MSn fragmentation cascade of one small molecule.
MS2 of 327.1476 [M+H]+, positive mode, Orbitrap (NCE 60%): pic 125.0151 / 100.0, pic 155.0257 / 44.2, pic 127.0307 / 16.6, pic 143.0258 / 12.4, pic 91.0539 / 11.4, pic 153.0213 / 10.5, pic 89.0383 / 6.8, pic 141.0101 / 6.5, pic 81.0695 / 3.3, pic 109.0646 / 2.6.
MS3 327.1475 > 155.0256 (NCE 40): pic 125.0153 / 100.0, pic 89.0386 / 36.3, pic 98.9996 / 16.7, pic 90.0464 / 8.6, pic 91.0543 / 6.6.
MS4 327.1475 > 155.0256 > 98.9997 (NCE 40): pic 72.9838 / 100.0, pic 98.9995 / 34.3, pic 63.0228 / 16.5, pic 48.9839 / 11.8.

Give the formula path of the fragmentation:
C16H24ClN2O3+ -(C8H16N2O2)-> C8H8ClO+ -(C3H4O)-> C5H4Cl+
Deduce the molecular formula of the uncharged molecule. C16H23ClN2O3
2D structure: COc1ccc(Cl)cc1CN(C)C(=O)NC1CCCOCC1
